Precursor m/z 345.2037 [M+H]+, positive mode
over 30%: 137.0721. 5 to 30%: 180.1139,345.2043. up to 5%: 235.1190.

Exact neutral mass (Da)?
344.1961
Elemental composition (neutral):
C17H24N6O2
So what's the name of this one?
N,N-dimethyl-4-[4-(1,3,5-trimethyl-1H-pyrazole-4-carbonyl)morpholin-2-yl]pyrimidin-2-amine
What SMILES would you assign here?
Cc1nn(C)c(C)c1C(=O)N1CCOC(c2ccnc(N(C)C)n2)C1
Instrument:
Bruker timsTOF Pro 2
Which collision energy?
20 eV
CCS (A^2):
177.5
